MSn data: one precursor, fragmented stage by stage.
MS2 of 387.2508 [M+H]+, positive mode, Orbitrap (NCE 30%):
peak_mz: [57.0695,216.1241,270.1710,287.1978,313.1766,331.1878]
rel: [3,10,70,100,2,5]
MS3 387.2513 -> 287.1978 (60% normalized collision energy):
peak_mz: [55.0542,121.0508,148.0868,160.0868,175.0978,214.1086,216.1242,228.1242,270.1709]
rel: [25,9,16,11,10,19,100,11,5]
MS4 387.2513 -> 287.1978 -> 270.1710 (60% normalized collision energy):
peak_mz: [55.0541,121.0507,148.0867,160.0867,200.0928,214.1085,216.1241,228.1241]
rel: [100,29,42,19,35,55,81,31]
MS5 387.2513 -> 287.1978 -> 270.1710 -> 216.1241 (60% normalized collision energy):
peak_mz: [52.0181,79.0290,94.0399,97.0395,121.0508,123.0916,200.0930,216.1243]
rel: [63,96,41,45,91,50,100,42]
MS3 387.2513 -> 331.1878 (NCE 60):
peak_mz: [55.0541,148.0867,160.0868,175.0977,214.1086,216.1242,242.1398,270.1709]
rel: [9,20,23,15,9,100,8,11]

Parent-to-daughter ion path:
C20H31N6O2+ -(C5H8O2)-> C15H23N6+ -(H3N)-> C15H20N5+ -(C4H6)-> C11H14N5+
C20H31N6O2+ -(C4H8)-> C16H23N6O2+
Give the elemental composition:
C20H30N6O2
Structure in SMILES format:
Cc1nn(-c2nccnc2N2CCC(NC(=O)OC(C)(C)C)CC2)c(C)c1C
